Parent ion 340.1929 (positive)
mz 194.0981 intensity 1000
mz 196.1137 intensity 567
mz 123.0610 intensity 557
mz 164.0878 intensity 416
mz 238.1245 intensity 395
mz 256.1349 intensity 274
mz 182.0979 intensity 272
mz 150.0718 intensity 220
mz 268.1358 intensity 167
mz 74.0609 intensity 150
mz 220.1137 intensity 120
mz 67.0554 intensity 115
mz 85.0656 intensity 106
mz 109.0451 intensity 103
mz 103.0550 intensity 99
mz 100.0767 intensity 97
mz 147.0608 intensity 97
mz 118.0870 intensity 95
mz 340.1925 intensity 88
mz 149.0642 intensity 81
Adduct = [M+H]+
Formula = C18H26FNO4
Rdbe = 6
Smiles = OC(COC1CCOCC1)CN1CCOC(c2cccc(F)c2)C1
Instrument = Bruker timsTOF Pro 2
Collision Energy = 40 eV
Ccs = 181.5
